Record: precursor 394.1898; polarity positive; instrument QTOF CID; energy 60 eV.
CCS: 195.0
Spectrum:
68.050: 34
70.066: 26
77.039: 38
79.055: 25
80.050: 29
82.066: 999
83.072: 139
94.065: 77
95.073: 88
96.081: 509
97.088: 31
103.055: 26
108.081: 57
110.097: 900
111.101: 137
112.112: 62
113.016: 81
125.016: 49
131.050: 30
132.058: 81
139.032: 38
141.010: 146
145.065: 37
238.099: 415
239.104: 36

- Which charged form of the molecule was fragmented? [M+H]+
- Mass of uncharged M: 393.1819
- What's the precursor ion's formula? C20H29ClN3O3+
- Key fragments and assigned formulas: 238.099 C13H17ClNO+; 141.010 C7H6ClO+; 110.097 C7H12N+; 96.081 C6H10N+; 82.066 C5H8N+
- m/z 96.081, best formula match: C6H10N+
- what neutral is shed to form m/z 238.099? C7H12N2O2
- Which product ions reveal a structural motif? 125.016 = chlorobenzyl, 77.039 = phenyl
- Which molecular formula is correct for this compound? C20H28ClN3O3
- How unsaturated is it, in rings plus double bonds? 8
- What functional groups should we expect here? amide; tertiary amine; benzene ring; piperidine; piperazine; aryl chloride
- Structure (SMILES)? CC(=O)N1CCN(C(=O)CN2CCCC(COc3ccccc3Cl)C2)CC1
- Common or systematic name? 1-(4-acetylpiperazin-1-yl)-2-{3-[(2-chlorophenoxy)methyl]piperidin-1-yl}ethan-1-one
